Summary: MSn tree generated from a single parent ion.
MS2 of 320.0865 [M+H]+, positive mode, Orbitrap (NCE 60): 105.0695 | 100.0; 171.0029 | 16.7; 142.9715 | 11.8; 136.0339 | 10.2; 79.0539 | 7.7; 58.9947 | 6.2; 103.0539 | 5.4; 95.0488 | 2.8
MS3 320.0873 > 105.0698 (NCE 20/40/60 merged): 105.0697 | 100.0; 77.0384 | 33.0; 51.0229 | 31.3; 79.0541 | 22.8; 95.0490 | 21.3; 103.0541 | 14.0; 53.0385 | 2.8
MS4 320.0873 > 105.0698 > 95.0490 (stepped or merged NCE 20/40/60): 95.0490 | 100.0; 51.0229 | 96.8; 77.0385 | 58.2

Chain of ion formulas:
C17H19ClNOS+ -(C9H10ClNOS)-> C8H9+
Elemental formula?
C17H18ClNOS
Can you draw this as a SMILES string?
CC(Sc1ccc(Cl)cc1)C(=O)NC(C)c1ccccc1
